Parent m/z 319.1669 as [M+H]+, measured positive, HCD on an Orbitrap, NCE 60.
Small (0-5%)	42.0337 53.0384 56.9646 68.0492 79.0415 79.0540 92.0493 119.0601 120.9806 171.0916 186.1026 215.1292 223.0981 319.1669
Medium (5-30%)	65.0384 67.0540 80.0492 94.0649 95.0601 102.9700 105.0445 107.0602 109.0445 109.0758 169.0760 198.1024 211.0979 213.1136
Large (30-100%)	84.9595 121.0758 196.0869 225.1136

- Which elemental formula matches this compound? C18H18N6
- In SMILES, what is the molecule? c1cncc(-c2nc3c(c(N4CCc5cn[nH]c5C4)n2)CCC3)c1
